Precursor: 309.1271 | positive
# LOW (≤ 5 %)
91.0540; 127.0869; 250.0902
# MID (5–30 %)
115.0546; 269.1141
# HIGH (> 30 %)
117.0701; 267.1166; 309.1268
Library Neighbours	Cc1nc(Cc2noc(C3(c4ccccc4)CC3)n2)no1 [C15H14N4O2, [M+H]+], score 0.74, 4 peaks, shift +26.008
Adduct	[M+H]+
Formula	C15H20N2O3S
Fragments	267.1166 C13H19N2O2S+; 117.0701 C9H9+; 115.0546 C9H7+
Neutral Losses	C2H2O (ketene) to 267.1166
Smiles	S(=O)(=O)(C1CC1c1ccccc1)N1CCC(NC(C)=O)C1
Instrument	Bruker timsTOF Pro 2
Collision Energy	20 eV
Ccs	166.8
